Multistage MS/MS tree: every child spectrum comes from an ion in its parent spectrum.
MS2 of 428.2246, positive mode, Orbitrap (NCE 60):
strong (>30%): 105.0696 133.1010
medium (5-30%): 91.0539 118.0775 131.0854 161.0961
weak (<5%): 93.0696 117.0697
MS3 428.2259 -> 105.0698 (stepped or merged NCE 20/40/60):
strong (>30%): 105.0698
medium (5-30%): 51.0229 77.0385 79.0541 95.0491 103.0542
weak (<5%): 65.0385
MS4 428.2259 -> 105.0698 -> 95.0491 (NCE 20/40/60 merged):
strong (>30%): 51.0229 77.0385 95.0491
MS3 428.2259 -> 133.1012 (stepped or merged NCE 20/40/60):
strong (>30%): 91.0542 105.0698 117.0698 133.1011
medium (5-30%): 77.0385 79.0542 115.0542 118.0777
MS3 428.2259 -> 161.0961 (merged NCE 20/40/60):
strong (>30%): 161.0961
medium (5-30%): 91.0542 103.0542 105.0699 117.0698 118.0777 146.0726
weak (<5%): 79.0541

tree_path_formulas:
C25H34NO3S+ -(C17H25NO3S)-> C8H9+
C25H34NO3S+ -(C15H21NO3S)-> C10H13+
C25H34NO3S+ -(C14H21NO2S)-> C11H13O+
{"adduct": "[M+H]+", "formula": "C25H33NO3S", "smiles": "CC(C)c1ccc(CN(C(=O)c2ccc(C(C)(C)C)cc2)C2CCS(=O)(=O)C2)cc1", "name": "4-tert-butyl-N-(1,1-dioxidotetrahydrothiophen-3-yl)-N-[4-(propan-2-yl)benzyl]benzamide"}
